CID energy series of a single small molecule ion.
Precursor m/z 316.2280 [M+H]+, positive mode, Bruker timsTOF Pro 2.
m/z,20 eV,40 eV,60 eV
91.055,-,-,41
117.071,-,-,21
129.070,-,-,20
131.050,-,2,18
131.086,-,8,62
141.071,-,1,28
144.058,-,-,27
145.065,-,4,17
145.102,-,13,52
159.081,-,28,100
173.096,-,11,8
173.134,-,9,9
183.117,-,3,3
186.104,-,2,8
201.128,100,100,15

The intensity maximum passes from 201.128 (C14H17O+) at low energy to 159.081 (C11H11O+) at high energy.
- Identify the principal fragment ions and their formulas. 201.128 C14H17O+, 173.096 C12H13O+, 159.081 C11H11O+, 145.102 C11H13+, 145.065 C10H9O+, 144.058 C10H8O+, 141.071 C11H9+, 131.086 C10H11+
- Which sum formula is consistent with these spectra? C20H29NO2
- What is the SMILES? OC1CCC(NC2CCCOc3cc4c(cc32)CCCC4)CC1
